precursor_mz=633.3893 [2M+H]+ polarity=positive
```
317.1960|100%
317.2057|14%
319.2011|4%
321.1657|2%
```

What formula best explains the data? C17H24N4O2. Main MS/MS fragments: 317.1960 C17H25N4O2+. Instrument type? Bruker timsTOF Pro 2. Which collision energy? 20 eV. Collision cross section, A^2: 264.1.
